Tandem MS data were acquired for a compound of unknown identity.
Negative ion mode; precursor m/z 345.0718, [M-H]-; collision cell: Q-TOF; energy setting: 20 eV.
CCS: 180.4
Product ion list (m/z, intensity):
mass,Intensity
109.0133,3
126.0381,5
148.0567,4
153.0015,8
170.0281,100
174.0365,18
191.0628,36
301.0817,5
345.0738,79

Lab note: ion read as [M-H]-, so M = 345.0718 + 1.0073 = 346.0791 Da.
111 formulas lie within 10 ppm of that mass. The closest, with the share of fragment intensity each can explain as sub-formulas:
C17H15FN2O3S +1.0 ppm, 100%
C14H16F2N2O4S -2.3 ppm, 100%
C12H10F4N6O2 -3.1 ppm, 100%
Peak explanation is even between C17H15FN2O3S and C12H10F4N6O2. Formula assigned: C17H15FN2O3S (+1.0 ppm, RDBE 11).
Working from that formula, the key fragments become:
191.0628 C10H8FN2O-, loss of C7H6O2S
174.0365 C10H5FNO-, loss of C7H9NO2S
170.0281 C7H8NO2S-, loss of C10H6FNO
153.0015 C7H5O2S-, loss of C10H9FN2O
126.0381 C6H8NS-, loss of C11H6FNO3
Here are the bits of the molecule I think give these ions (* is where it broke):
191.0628 *NC(=O)Cc1c[nH]c2cc(F)ccc12
174.0365 *C(=O)Cc1c[nH]c2cc(F)ccc12
170.0281 *NC(CC(=O)O)c1cccs1
153.0015 *C(CC(=O)O)c1cccs1
The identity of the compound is O=C(O)CC(NC(=O)Cc1c[nH]c2cc(F)ccc12)c1cccs1, formula C17H15FN2O3S.
